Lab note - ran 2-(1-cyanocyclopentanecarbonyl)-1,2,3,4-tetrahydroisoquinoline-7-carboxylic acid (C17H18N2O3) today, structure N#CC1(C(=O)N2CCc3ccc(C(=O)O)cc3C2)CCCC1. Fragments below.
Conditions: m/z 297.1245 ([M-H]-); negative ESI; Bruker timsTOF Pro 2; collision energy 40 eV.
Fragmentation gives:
Big peaks (> 30 %):
253.135 [C16H17N2O-], 94.066 [C6H8N-], 157.076 [C10H9N2-]
Mid-size peaks (5–30 %):
92.051 [C6H6N-], 130.064 [C9H8N-], 132.080 [C9H10N-], 155.060
Small peaks (≤ 5 %):
144.045 [C9H6NO-]
CCS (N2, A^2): 180.4
